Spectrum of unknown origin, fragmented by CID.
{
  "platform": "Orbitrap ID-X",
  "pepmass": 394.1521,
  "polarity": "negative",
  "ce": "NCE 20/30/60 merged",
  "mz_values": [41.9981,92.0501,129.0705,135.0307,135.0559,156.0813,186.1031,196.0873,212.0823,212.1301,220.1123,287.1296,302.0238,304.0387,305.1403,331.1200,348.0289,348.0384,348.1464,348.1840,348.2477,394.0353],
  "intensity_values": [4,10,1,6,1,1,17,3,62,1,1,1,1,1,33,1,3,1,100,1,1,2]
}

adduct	[M+HCOO]-
formula	C19H19N5O2
smiles	c1c(NC(=O)c2ccc(NC(N)=O)cc2)n[nH]c1-c1cc(C)cc(C)c1
name	4-(carbamoylamino)-N-[3-(3,5-dimethylphenyl)-1H-pyrazol-5-yl]benzamide
